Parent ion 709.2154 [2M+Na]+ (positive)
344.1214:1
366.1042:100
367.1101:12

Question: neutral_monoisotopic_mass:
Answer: 343.1144
Question: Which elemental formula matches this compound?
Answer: C15H16F3N3O3
Question: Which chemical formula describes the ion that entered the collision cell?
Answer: C30H32F6N6NaO6+
Question: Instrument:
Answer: Bruker timsTOF Pro 2
Question: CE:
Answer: stepped 20/40 eV
Question: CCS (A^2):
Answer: 227.9
